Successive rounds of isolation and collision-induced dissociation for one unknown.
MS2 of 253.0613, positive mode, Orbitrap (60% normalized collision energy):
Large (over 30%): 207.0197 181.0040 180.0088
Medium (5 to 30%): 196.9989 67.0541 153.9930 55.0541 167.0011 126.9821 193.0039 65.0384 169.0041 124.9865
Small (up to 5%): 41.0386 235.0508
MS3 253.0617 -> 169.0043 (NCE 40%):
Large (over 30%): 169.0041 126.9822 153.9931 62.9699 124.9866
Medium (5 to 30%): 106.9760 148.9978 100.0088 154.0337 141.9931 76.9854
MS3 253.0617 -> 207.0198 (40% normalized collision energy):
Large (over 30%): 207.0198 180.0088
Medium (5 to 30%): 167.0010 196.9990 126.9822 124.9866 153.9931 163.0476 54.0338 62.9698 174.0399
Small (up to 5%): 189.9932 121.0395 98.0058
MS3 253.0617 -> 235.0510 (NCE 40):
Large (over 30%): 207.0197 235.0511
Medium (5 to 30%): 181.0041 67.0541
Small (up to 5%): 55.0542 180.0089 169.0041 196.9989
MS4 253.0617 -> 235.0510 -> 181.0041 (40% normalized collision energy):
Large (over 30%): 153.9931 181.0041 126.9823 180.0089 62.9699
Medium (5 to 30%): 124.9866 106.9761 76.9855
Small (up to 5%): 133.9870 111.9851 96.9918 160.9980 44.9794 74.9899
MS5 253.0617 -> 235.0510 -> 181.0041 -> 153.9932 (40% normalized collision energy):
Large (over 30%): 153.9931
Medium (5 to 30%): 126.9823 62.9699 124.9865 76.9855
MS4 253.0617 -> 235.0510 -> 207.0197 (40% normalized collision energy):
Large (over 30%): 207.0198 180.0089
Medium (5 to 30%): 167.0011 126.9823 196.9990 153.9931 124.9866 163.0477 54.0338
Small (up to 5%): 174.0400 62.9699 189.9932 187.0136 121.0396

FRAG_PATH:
C9H12F3N2OS+ -(C5H8O)-> C4H4F3N2S+
C9H12F3N2OS+ -(C2H6O)-> C7H6F3N2S+
C9H12F3N2OS+ -(H2O)-> C9H10F3N2S+ -(C4H6)-> C5H4F3N2S+ -(CHN)-> C4H3F3NS+
C9H12F3N2OS+ -(H2O)-> C9H10F3N2S+ -(C2H4)-> C7H6F3N2S+
Q: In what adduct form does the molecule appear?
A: [M+H]+
Q: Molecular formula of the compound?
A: C9H11F3N2OS
Q: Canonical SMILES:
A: C1CC(O)CN(c2ncc(C(F)(F)F)s2)C1
